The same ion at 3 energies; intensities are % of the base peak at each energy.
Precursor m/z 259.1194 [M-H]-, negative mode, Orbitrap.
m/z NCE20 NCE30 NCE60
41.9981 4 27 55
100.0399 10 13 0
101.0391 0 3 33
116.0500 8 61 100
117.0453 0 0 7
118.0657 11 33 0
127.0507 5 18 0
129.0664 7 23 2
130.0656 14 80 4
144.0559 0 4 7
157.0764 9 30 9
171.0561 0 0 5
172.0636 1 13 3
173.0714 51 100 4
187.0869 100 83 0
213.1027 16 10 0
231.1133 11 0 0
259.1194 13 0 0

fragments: 100.0399 C4H6NO2-, 41.9981 CNO-
formula: C13H16N4O2
smiles: CC(O)CNC(=O)Cn1cc(-c2ccccc2)nn1
